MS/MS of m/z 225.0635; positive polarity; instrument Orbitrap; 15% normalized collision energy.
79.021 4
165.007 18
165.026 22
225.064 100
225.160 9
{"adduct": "[M+Na]+", "neutral_mass": "202.0742", "candidate_formulas": "C11H10N2O2 (+0.3 ppm), C8H14ClF3 (+3.3 ppm), C6H13F3N2S (-4.3 ppm), C6H11ClN6 (+4.5 ppm)", "formula": "C11H10N2O2", "rdbe": "8", "smiles": "Cc1cc(C(=O)O)nn1-c1ccccc1"}
